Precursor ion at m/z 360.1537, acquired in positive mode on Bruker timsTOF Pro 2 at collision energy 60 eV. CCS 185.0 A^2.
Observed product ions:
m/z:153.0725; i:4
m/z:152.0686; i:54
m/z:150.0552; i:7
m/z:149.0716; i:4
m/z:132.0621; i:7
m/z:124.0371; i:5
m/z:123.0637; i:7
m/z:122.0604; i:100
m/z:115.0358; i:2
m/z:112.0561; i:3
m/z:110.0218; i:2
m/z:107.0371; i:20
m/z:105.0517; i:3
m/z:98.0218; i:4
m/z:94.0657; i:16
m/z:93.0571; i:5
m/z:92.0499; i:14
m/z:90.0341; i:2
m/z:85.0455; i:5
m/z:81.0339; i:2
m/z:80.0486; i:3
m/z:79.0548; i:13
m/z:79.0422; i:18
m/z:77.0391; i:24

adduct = [M+H]+
formula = C16H20F3N3O3
groups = amide, methoxy, pyridine, piperidine, trifluoromethyl
smiles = COc1cccc(CC(=O)NC2CCC(C(F)(F)F)N(C(C)=O)C2)n1
name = N-[1-acetyl-6-(trifluoromethyl)piperidin-3-yl]-2-(6-methoxypyridin-2-yl)acetamide
